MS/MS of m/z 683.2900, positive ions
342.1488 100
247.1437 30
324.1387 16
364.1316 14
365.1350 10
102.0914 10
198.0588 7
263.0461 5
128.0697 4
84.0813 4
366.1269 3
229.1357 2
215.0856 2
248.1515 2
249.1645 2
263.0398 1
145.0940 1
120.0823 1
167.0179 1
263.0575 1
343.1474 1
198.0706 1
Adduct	[2M+H]+
Formula	C15H23N3O4S
Smiles	CNS(=O)(=O)Cc1ccc(CNC(=O)N2CCC(O)CC2)cc1
Name	4-hydroxy-N-({4-[(methylsulfamoyl)methyl]phenyl}methyl)piperidine-1-carboxamide
Instrument	Bruker timsTOF Pro 2
Collision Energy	20/40/60 eV combined
Ccs	247.9
